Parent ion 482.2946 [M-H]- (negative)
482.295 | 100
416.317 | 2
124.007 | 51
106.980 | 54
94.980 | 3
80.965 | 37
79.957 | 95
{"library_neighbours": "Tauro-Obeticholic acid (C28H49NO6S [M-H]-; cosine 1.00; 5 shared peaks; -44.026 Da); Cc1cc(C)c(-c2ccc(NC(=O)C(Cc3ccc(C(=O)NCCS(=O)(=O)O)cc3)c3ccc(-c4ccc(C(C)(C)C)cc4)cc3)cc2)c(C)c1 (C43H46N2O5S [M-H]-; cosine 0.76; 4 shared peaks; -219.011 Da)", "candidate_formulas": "C26H45NO5S (+0.1 ppm), C28H47Cl2NO (-3.3 ppm), C23H44ClF2N3O3 (-4.2 ppm); 33 CHNOPSFCl formulas within 5 ppm", "formula": "C26H45NO5S", "groups": "amide, alcohol, sulfonic acid, steroid-type tetracycle", "name": "Taurolithocholic acid", "smiles": "CC(CCC(=O)NCCS(=O)(=O)O)C1CCC2C3CCC4CC(O)CCC4(C)C3CCC12C", "main_genus": "Homo", "instrument": "Orbitrap ID-X", "collision_energy": "merged NCE 20/60/75"}
